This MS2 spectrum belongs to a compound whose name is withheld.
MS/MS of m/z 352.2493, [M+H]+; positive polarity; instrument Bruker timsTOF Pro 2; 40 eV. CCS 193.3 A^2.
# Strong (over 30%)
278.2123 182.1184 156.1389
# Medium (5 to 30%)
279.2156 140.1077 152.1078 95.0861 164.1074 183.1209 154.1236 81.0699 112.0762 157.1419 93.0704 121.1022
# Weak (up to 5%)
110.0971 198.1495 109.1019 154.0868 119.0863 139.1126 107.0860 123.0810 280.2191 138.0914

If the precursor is [M+H]+, then M = 352.2493 - 1.0073 = 351.2420 Da.
For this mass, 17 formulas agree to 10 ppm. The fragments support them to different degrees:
C20H33NO4 +3.0 ppm, 90%
C18H30FN5O -4.0 ppm, 75%
C15H31F2N5O2 -7.3 ppm, 69%
The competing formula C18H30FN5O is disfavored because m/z 182.1184, explained by C20H33NO4 as C10H16NO2+, is not a subformula ion of it.
Assigned: C20H33NO4; ppm error +3.0; rings + double bonds 5.
Main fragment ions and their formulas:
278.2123 C17H28NO2+, loss of C3H6O2
182.1184 C10H16NO2+, loss of C10H18O2
164.1074 C10H14NO+, loss of C10H20O3
156.1389 C9H18NO+, loss of C11H16O3
154.1236 C9H16NO+, loss of C11H18O3
152.1078 C9H14NO+, loss of C11H20O3
140.1077 C8H14NO+, loss of C12H20O3
95.0861 C7H11+, loss of C13H23NO4
81.0699 C6H9+, loss of C14H25NO4
Interpreted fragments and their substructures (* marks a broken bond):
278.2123 *C1CCC(CC(=O)N2CCC3(CCOCC3)CC2)CC1
182.1184 *C(=O)N1CCC2(CCOCC2)CC1
156.1389 *N1CCC2(CCOCC2)CC1
154.1236 *N1CCC2(CCOCC2)CC1
Spectrum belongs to ethyl 4-(2-{3-oxa-9-azaspiro[5.5]undecan-9-yl}-2-oxoethyl)cyclohexane-1-carboxylate (C20H33NO4); structure given as C1COCCC12CCN(C(=O)CC1CCC(C(=O)OCC)CC1)CC2.
The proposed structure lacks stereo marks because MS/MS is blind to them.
